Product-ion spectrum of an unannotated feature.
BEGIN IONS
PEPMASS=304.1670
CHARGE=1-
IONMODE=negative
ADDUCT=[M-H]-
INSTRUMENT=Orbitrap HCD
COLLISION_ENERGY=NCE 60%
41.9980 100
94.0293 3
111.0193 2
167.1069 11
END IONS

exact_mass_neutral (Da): 305.1739. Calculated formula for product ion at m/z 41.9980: CNO-. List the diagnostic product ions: 41.9980 = cyanate. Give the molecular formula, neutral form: C16H23N3O3. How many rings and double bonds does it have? 7. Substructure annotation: amide; pyrimidine. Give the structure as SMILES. O=C(NCCn1ccc(=O)[nH]c1=O)C1CC1C1CCCCC1.
